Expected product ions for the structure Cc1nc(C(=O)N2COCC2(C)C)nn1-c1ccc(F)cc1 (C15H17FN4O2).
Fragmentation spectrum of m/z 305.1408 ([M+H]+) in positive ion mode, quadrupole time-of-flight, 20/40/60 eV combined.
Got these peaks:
Product m/z,Relative intensity
204.0583,1.00
233.0843,0.51
135.0363,0.30
305.1423,0.12
83.0304,0.10
95.0303,0.07
222.0688,0.04
275.1312,0.03
